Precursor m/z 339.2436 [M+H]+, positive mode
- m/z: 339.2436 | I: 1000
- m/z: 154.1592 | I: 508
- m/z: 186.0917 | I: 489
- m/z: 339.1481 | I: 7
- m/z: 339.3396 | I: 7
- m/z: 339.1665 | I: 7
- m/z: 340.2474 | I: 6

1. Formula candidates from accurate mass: C22H30N2O (+1.5 ppm), C20H35O2P (-3.4 ppm), C14H34N4O3S (+3.4 ppm), C12H31FN8S (-3.9 ppm); 8 CHNOPSFCl formulas within 5 ppm
2. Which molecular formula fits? C22H30N2O
3. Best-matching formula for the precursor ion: C22H31N2O+
4. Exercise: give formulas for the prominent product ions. 186.0917 C12H12NO+; 154.1592 C10H20N+
5. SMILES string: Cc1[nH]c2c(C)cccc2c(=O)c1CN1CC2(C)CC1CC(C)(C)C2
6. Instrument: Orbitrap ID-X
7. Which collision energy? NCE 20
